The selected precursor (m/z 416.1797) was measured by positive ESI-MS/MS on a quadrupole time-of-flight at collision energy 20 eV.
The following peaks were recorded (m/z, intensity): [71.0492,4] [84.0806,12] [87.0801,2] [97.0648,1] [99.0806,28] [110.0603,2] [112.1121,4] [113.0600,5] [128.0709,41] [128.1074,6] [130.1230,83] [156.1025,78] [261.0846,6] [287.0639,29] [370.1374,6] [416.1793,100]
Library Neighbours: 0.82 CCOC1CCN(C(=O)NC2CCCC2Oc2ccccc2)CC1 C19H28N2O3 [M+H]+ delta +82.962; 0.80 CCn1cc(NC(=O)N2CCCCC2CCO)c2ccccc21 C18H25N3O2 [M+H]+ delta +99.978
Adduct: [M+H]+
Candidate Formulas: C19H24F3N3O4 (+1.3 ppm), C27H26ClNO (+5.1 ppm), C13H31ClN7O2PS (+9.2 ppm); 119 CHNOPSFCl formulas within 10 ppm
Formula: C19H24F3N3O4
Precursor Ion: C19H25F3N3O4+
Fragments: 287.0639 C12H10F3N2O3+; 261.0846 C11H12F3N2O2+; 156.1025 C8H14NO2+; 130.1230 C7H16NO+; 128.1074 C7H14NO+; 128.0709 C6H10NO2+; 99.0806 C6H11O+; 84.0806 C5H10N+
Smiles: CCOC1CC(N(C)C(=O)NC2CCN(c3cccc(OC(F)(F)F)c3)C2=O)C1
